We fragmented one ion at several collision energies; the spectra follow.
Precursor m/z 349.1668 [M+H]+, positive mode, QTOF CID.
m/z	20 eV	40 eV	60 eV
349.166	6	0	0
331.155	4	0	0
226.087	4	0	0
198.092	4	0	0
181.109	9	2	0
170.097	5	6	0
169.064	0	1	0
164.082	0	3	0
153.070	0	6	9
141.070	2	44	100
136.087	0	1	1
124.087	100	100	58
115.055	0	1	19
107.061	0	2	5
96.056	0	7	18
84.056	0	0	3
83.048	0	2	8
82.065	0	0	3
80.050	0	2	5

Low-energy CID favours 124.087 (C6H10N3+), whereas high-energy CID favours 141.070 (C11H9+).
Question: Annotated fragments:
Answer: 141.070 C11H9+, 124.087 C6H10N3+, 96.056 C4H6N3+
Question: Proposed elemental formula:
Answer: C20H20N4O2
Question: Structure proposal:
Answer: O=C(Cc1cccc2ccccc12)NCC(=O)Nc1cc(C2CC2)n[nH]1
